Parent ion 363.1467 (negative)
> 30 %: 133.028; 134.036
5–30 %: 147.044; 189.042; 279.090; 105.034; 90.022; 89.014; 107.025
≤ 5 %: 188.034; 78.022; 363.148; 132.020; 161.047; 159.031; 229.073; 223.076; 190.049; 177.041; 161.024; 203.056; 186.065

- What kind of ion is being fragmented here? [M-H]-
- Which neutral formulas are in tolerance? C17H29FO3S2 (-0.7 ppm), C20H20N4O3 (+1.2 ppm), C17H24ClF3N2O (+2.9 ppm), C20H25FO3S (+8.6 ppm); 84 CHNOPSFCl formulas within 10 ppm
- Provide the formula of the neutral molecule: C20H20N4O3
- What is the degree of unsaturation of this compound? 13
- Connectivity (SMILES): O=C(c1ccc2[nH]c(=O)[nH]c2n1)N1CC(c2ccccc2)C2COCCC21
- Instrument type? Bruker timsTOF Pro 2
- Collision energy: 60 eV
- Collision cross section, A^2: 195.2
